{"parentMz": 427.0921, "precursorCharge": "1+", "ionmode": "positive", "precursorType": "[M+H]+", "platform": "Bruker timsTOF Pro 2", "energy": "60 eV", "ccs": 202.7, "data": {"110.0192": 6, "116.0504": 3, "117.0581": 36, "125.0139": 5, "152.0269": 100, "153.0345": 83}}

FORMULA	C19H23ClN2O3S2
SMILES	CC(C)(C)C(=O)NCCc1ccc(S(=O)(=O)N2CCc3c(Cl)cccc32)s1
